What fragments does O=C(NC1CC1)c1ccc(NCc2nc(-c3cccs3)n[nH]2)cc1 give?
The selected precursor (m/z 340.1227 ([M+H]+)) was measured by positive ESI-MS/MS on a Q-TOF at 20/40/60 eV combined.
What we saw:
92.050 21 C6H6N+
104.050 27 C7H6N+
109.012 40
110.007 136
120.045 92 C7H6NO+
132.045 174 C8H6NO+
164.028 110 C7H6N3S+
165.036 88
283.066 999 C14H11N4OS+
